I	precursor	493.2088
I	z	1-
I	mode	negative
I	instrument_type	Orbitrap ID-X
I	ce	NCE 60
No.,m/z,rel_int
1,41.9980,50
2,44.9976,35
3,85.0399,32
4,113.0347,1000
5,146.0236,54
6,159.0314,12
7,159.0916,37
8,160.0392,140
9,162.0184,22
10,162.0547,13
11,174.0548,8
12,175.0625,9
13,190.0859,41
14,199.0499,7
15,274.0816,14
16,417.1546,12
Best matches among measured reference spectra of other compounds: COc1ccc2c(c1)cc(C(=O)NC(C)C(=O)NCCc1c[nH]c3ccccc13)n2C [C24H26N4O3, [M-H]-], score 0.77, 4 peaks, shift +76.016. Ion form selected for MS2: [M+HCOO]-. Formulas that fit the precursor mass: C25H28N4O4 (-1.0 ppm), C17H35ClF2N4O3S (+4.4 ppm), C28H27F3N2 (-4.5 ppm); 81 CHNOPSFCl formulas within 5 ppm. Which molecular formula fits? C25H28N4O4. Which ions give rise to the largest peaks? 41.9980 CNO-. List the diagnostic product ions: 41.9980 = cyanate. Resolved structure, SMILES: COc1ccc(OC)c2c1cc(C(=O)NC(C)C(=O)NCCc1c[nH]c3ccccc13)n2C.
